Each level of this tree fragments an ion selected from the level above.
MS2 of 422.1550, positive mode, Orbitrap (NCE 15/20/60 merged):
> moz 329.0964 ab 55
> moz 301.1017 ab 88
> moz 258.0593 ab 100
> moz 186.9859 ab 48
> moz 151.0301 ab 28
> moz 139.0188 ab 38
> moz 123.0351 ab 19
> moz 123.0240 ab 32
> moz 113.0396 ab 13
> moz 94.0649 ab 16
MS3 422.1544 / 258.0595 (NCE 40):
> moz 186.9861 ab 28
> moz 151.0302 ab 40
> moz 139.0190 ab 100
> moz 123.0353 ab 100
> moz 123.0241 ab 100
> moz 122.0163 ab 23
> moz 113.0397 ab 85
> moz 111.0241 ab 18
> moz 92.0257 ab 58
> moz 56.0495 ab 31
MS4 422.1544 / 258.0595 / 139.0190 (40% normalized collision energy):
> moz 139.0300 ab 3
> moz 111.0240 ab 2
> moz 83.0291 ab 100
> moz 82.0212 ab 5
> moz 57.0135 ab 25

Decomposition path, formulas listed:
C20H25FN3O4S+, minus C9H12N2O gives C11H13FNO3S+
Ionized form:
[M+H]+
From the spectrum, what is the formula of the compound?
C20H24FN3O4S
Output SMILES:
CCN(CC)S(=O)(=O)c1cc(C(=O)NC(C)C(=O)Nc2ccccc2)ccc1F
